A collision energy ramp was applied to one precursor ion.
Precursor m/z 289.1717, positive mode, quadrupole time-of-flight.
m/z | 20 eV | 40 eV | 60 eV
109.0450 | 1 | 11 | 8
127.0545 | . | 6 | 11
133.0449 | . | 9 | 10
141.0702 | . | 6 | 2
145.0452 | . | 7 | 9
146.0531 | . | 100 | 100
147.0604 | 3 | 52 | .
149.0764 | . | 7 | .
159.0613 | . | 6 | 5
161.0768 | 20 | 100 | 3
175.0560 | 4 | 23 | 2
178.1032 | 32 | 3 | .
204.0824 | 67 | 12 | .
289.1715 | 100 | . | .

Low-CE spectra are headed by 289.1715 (C17H22FN2O+); high-CE spectra are headed by 146.0531 (C10H7F+).
Question: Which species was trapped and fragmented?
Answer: [M+H]+
Question: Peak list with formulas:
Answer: 204.0824 C12H11FNO+; 178.1032 C11H13FN+; 175.0560 C11H8FO+; 161.0768 C11H10F+; 147.0604 C10H8F+; 146.0531 C10H7F+; 133.0449 C9H6F+; 127.0545 C10H7+
Question: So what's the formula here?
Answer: C17H21FN2O
Question: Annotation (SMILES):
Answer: O=C(NCCC1CC1)N1CC=C(c2ccccc2F)CC1
